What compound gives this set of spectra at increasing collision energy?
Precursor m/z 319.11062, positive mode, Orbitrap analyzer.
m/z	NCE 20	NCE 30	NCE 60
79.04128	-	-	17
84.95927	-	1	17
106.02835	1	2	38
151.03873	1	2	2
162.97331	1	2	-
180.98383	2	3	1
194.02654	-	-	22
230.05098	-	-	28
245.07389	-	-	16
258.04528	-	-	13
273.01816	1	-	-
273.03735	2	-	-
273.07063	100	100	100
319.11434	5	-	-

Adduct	[M+H]+
Fragments	258.04528 C13H10N2O2S+; 245.07389 C13H13N2OS+; 230.05098 C12H10N2OS+; 194.02654 C9H8NO2S+; 106.02835 C6H4NO+; 79.04128 C5H5N+
Formula	C16H18N2O3S
Smiles	CCOC(=O)c1c(NC(=O)c2cccnc2)sc(C)c1CC
Name	GNF-Pf-1575
